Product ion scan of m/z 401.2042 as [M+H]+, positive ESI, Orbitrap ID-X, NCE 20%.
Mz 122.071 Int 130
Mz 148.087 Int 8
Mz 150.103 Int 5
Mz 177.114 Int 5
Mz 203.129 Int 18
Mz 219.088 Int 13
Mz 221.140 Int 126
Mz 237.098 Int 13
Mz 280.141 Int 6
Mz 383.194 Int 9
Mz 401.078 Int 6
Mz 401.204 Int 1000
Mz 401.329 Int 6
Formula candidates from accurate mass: C24H30FO2P (+0.4 ppm), C18H24N8O3 (-0.5 ppm), C17H32Cl2F2N4 (-0.7 ppm); 47 CHNOPSFCl formulas within 5 ppm
Elemental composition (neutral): C18H24N8O3
SMILES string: Cn1c(=O)c2c(ncn2CC(O)CN2CCN(c3ncccn3)CC2)n(C)c1=O
